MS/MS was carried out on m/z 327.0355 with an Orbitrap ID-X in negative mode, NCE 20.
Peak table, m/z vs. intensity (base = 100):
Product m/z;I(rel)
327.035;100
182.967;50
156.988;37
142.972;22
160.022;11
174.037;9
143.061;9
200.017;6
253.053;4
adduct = [M-H]-
candidate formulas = C15H9FN4O2S (-0.8 ppm), C13H3F3N8 (-1.5 ppm), C12H7F3N4O4 (+2.6 ppm), C17H13ClN2OS (-2.9 ppm), C10H9F5N4OS (+3.2 ppm); 51 CHNOPSFCl formulas within 5 ppm
formula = C17H13ClN2OS
fragments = 200.017 C11H6NOS-, 182.967 C8H4ClOS-, 156.988 C7H6ClS-, 143.061 C9H7N2-, 142.972 C6H4ClS-
smiles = O=C(CSc1ccc(Cl)cc1)Nc1cccc2ncccc12
